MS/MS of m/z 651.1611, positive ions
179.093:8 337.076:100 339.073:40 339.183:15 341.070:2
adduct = [2M+Na]+
formula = C14H19ClN2O2S
instrument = Bruker timsTOF Pro 2
collision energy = 40 eV
ccs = 245.1
